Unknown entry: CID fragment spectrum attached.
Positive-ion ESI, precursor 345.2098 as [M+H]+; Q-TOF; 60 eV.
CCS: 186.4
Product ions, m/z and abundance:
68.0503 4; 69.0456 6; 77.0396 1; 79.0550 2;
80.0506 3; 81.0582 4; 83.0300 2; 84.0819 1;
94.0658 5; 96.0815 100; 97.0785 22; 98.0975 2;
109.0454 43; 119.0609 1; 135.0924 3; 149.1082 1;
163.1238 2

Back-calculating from [M+H]+, 345.2098 - 1.0073 yields a neutral mass of 344.2025 Da.
Mass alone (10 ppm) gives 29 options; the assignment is C19H25FN4O, error +3.7 ppm, RDBE 9.
Main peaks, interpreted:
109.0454 C7H6F+, loss of C12H20N4O; fluorobenzyl
96.0815 C6H10N+, loss of C13H16FN3O
69.0456 C3H5N2+, loss of C16H21FN2O
68.0503 C4H6N+, loss of C15H20FN3O
It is 2-[2-(1-ethyl-1H-imidazol-2-yl)piperidin-1-yl]-N-[(4-fluorophenyl)methyl]acetamide, C19H25FN4O; SMILES string CCn1ccnc1C1CCCCN1CC(=O)NCc1ccc(F)cc1.
